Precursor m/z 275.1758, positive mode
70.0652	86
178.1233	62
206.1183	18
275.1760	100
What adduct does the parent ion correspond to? [M+H]+. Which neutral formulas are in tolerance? C16H22N2O2 (+1.4 ppm), C11H23ClN6 (+4.6 ppm), C9H19FN8O (+7.1 ppm); 8 CHNOPSFCl formulas within 10 ppm. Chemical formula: C16H22N2O2. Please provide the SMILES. Cc1ccccc1C1CN(C(=O)C2CCCN2)CCO1. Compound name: 2-(2-methylphenyl)-4-(pyrrolidine-2-carbonyl)morpholine. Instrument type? Bruker timsTOF Pro 2. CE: 20 eV. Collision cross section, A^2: 161.8.
